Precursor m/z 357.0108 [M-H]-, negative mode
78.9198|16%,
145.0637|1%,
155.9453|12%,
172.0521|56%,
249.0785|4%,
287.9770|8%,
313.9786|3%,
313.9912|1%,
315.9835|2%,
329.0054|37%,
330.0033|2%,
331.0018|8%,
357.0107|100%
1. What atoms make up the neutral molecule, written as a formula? C14H11BrN6O
2. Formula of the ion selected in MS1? C14H10BrN6O-
3. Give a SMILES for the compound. Cc1nnnn1-c1cccc(NC(=O)c2cncc(Br)c2)c1
4. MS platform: Bruker timsTOF Pro 2
5. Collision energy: 20 eV
6. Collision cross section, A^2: 175.2
